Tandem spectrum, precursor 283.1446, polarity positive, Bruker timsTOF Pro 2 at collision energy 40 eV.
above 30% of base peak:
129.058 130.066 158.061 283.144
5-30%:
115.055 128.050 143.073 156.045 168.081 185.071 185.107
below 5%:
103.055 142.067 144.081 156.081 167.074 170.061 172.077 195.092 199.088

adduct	[M+H]+
neutral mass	282.1368
formula	C17H18N2O2
rdbe	10
name	4-(2-cyclopropylmorpholine-4-carbonyl)isoquinoline
smiles	O=C(c1cncc2ccccc12)N1CCOC(C2CC2)C1
